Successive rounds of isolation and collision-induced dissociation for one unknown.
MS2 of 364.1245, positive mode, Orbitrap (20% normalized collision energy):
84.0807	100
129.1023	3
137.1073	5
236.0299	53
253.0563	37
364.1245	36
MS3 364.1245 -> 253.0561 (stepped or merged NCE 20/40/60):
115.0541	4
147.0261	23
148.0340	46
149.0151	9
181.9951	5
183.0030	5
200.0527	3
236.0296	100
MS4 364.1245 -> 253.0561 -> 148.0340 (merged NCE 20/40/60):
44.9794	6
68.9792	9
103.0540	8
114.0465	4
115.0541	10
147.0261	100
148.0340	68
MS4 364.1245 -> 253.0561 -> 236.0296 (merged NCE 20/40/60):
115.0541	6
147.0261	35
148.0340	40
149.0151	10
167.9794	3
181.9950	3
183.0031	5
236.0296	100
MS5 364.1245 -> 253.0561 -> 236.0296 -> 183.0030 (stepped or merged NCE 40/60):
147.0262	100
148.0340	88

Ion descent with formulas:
C18H23ClN3OS+ -(C6H9NO)-> C12H14ClN2S+ -(H3N)-> C12H11ClNS+ -(C3H3N)-> C9H8ClS+
Which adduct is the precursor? [M+H]+. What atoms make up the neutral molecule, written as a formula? C18H22ClN3OS. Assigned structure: Cc1sc(C(C)NC(=O)C2CCCCN2)nc1-c1ccc(Cl)cc1.
